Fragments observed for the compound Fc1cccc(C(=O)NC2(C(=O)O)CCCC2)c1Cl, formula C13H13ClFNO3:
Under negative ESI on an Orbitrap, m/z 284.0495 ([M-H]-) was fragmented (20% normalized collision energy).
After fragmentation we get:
s (30-100%): 284.049
m (5-30%): 128.991	204.082
